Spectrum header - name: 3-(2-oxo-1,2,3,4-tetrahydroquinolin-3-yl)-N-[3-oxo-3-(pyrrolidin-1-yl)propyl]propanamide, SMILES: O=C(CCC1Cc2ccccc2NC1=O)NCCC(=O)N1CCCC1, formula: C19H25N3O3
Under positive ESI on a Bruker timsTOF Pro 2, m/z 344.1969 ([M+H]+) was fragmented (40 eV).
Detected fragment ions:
202.088 [45%]
201.103 [5%]
174.092 [100%]
158.061 [13%]
146.097 [4%]
146.061 [10%]
143.118 [14%]
132.045 [16%]
126.092 [29%]
114.092 [2%]
98.061 [4%]
Collision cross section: 187.9
